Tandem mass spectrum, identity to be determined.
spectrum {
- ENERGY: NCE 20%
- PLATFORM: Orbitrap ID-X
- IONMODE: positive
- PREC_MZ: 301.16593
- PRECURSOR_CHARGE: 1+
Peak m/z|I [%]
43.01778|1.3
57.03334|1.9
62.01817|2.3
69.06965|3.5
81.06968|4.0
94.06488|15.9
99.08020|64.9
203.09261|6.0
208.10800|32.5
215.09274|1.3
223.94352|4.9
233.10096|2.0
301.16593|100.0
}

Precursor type [M+H]+; M(neutral) = 301.16593 - 1.0073 = 300.1587 Da.
A 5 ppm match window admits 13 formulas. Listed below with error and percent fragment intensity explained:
C16H20N4O2 +0.1 ppm, 94%
C8H22ClFN8O -0.9 ppm, 79%
C16H28OS2 +1.7 ppm, 61%
C8H24N6O4S +2.3 ppm, 58%
C13H21FN4O3 -3.7 ppm, 88%
The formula C16H20N4O2 best accounts for the observed fragments, at +0.1 ppm and RDBE 9.
Peak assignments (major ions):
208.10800 C10H14N3O2+, loss of C6H7N
203.09261 C10H11N4O+, loss of C6H10O
99.08020 C6H11O+, loss of C10H10N4O
94.06488 C6H8N+, loss of C10H13N3O2
81.06968 C6H9+, loss of C10H12N4O2
69.06965 C5H9+, loss of C11H12N4O2
Fragment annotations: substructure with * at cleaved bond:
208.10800 *C(=O)Nc1cnn(CC2CCOCC2)c1
203.09261 *n1cc(NC(=O)Nc2ccccc2)cn1
99.08020 *CC1CCOCC1
94.06488 *Nc1ccccc1
The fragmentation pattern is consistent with O=C(Nc1ccccc1)Nc1cnn(CC2CCOCC2)c1, formula C16H20N4O2.
